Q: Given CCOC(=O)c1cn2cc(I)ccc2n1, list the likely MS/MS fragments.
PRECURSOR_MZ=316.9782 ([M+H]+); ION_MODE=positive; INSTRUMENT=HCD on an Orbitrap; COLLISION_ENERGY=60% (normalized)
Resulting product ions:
strong (>30%): 288.947 162.042 116.037 242.941
medium (5-30%): 144.032 134.047 215.931 260.952 270.937
weak (<5%): 78.034 89.026
